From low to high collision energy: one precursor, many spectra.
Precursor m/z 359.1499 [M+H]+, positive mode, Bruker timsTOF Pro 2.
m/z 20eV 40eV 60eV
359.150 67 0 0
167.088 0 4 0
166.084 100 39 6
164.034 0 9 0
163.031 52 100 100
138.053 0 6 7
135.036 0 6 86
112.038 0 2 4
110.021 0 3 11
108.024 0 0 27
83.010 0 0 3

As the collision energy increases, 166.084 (C7H11F3N+) gives way to 163.031 (C8H4FN2O+) as the dominant ion.
- Neutral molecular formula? C16H18F4N4O
- Elucidated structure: CN(C(=O)c1ccc2[nH]cnc2c1F)C1CCN(CC(F)(F)F)CC1
